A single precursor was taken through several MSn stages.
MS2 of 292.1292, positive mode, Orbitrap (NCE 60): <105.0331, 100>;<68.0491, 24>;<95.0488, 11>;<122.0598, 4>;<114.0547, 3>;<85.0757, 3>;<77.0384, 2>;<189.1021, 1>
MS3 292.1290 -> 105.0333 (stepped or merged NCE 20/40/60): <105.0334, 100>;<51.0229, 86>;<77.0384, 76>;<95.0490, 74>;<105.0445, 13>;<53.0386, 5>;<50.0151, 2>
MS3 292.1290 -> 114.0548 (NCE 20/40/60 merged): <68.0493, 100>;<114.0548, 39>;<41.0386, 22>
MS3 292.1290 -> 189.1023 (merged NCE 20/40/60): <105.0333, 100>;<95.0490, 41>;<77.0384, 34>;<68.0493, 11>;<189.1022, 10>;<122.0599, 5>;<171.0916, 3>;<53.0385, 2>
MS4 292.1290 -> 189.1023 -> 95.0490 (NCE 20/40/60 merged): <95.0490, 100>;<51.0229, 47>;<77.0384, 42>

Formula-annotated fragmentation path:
C14H18N3O4+ -(C7H13N3O3)-> C7H5O+
C14H18N3O4+ -(C9H10N2O2)-> C5H8NO2+
C14H18N3O4+ -(C3H5NO3)-> C11H13N2O+
Which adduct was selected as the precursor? [M+H]+. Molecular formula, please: C14H17N3O4. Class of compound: Organic acids and derivatives / Carboxylic acids and derivatives. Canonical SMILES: NCC(=O)N1CC(NC(=O)c2ccccc2)CC1C(=O)O. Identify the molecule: Danegaptide.
